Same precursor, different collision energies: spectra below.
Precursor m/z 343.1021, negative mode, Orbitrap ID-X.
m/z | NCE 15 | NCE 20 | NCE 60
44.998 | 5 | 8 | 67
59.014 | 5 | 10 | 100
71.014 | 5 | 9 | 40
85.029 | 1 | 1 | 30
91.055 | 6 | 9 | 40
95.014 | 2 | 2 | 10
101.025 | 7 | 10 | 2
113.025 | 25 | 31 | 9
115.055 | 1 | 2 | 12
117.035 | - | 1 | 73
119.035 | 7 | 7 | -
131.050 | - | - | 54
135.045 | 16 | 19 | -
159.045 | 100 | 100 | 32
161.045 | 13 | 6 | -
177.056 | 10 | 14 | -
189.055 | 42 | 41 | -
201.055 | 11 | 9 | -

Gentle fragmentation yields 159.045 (C10H7O2-) as the main ion, while stronger fragmentation makes 59.014 (C2H3O2-) the main ion.
What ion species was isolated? [M+HCOO]-
Annotate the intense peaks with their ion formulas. 201.055 C12H9O3-; 189.055 C11H9O3-; 177.056 C10H9O3-; 161.045 C6H9O5-; 159.045 C10H7O2-; 135.045 C8H7O2-; 131.050 C9H7O-; 117.035 C8H5O-
Formula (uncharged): C14H18O7
So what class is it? Organic oxygen compounds > Organooxygen compounds > Carbohydrates and carbohydrate conjugates
Structure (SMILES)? c1cccc(CC(=O)OC2C(O)OC(CO)C(O)C2O)c1
